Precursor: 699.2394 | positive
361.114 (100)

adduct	[2M+Na]+
neutral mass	338.1242
formula	C17H17F3N2O2
instrument	Bruker timsTOF Pro 2
collision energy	20/40/60 eV combined
ccs	239.8
